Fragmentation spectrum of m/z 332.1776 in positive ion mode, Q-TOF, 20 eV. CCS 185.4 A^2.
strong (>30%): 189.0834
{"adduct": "[M+H]+", "candidate_formulas": "C12H28Cl2FN5 (-0.8 ppm), C18H22FN3O2 (+2.2 ppm), C13H23ClFN7 (+4.8 ppm), C21H21N3O (+5.6 ppm); 36 CHNOPSFCl formulas within 10 ppm", "formula": "C18H22FN3O2", "smiles": "CCOCC1(C(=O)NC(C)c2ccc(-n3cccn3)c(F)c2)CC1"}
